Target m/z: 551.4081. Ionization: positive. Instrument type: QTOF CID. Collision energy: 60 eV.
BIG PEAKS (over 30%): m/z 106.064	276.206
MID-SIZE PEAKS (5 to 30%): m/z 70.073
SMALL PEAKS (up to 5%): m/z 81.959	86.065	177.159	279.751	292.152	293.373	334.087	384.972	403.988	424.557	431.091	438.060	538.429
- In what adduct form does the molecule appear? [2M+H]+
- Neutral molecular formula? C16H25N3O
- Major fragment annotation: 276.206 C16H26N3O+, 106.064 C7H8N+
- Candidate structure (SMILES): CC1CCCCC1CNc1ccc(CNC(N)=O)cc1
- What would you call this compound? [(4-{[(2-methylcyclohexyl)methyl]amino}phenyl)methyl]urea
